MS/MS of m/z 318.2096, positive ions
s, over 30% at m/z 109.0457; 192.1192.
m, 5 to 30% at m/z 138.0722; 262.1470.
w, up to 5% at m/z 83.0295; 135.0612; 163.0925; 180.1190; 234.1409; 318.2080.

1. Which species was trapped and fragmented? [M+H]+
2. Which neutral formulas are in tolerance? C17H24FN5 (+2.4 ppm), C16H29ClFN3 (-3.4 ppm), C16H28FNO4 (+6.6 ppm); 8 CHNOPSFCl formulas within 10 ppm
3. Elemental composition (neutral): C17H24FN5
4. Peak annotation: 262.1470 C13H17FN5+, 192.1192 C12H15FN+, 180.1190 C11H15FN+, 138.0722 C8H9FN+, 109.0457 C7H6F+
5. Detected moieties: tertiary amine; benzene ring; aryl fluoride
6. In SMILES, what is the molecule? CC(C)(C)n1nnnc1CN(Cc1cccc(F)c1)C1CCC1
7. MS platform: Bruker timsTOF Pro 2
8. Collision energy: 20/40/60 eV combined
9. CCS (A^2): 174.6
